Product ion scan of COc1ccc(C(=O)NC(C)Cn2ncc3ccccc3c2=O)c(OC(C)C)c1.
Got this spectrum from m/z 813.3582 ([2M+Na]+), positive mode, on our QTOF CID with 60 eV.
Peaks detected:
418.175 100
376.127 11
252.074 4
226.095 16
173.021 3
